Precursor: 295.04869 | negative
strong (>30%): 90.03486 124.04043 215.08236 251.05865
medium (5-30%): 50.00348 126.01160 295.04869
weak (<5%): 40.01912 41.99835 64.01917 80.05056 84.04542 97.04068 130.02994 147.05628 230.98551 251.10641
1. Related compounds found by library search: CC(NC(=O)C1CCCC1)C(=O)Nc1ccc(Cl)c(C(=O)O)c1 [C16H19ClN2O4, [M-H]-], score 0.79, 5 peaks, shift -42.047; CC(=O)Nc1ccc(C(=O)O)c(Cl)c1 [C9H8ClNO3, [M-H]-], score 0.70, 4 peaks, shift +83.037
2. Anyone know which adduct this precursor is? [M-H]-
3. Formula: C13H13ClN2O4
4. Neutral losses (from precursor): CO2 (carbon dioxide) to 251.05865
5. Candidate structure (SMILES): O=C(CNC(=O)C1CC1)Nc1ccc(Cl)c(C(=O)O)c1
6. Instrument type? Orbitrap ID-X, MSn scans merged into one pseudo-MS2
7. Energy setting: stepped or merged NCE 15/20/40/60
